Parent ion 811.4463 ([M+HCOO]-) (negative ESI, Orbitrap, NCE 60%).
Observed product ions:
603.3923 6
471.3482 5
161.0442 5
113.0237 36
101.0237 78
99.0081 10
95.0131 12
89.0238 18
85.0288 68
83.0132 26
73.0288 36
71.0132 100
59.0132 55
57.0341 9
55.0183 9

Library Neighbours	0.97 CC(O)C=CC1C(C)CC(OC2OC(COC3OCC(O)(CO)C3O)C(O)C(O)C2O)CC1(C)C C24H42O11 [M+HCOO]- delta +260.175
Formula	C41H66O13
Class	Lipids and lipid-like molecules > Prenol lipids
Name	Ilexoside D
Smiles	CC1CCC2(C(=O)O)CCC3(C)C(=CCC4C5(C)CCC(OC6OCC(O)C(O)C6OC6OC(CO)C(O)C(O)C6O)C(C)(C)C5CCC43C)C2C1(C)O
Reported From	Ilex pubescens
